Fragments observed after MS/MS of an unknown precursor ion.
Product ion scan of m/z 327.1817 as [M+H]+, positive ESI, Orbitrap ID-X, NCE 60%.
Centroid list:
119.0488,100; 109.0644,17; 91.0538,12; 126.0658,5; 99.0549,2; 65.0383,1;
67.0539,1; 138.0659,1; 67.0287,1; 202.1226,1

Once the [M+H]+ adduct is accounted for, M = 327.1817 - 1.0073 = 326.1744 Da.
A 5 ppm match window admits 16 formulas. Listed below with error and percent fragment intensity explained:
C18H22N4O2 +0.5 ppm, 100%
C15H23FN4O3 -3.1 ppm, 100%
C16H27N2O3P -4.6 ppm, 96%
Equal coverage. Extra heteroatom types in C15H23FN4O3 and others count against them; C18H22N4O2 stands (+0.5 ppm, RDBE 10).
Annotated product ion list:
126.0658 C5H8N3O+, loss of C13H15NO
119.0488 C8H7O+, loss of C10H16N4O
91.0538 C7H7+, loss of C11H16N4O2
Which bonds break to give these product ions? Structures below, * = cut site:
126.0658 *Nc1cc(OC)ncn1
119.0488 *C(=O)c1cccc(C)c1
91.0538 *c1cccc(C)c1
It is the C18H22N4O2 compound drawn as COc1cc(NC2CCN(C(=O)c3cccc(C)c3)CC2)ncn1.
